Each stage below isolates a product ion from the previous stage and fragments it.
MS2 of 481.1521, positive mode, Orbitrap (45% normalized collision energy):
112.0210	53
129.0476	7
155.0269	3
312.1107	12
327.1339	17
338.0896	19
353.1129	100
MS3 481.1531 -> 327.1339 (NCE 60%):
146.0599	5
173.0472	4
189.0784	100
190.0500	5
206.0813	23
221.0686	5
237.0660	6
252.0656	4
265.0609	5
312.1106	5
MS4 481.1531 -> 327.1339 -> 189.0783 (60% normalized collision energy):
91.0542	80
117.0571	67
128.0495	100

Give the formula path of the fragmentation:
C24H25N4O5S+ -(C6H6N2OS)-> C18H19N2O4+ -(C7H8NO2)-> C11H11NO2+
Adduct: [M+H]+
Formula: C24H24N4O5S
Class: Organic oxygen compounds > Organooxygen compounds > Ethers
Smiles: COc1cc(Oc2ccnc3cc(OC)c(OC)cc23)ccc1NC(=O)NC(C)c1nccs1
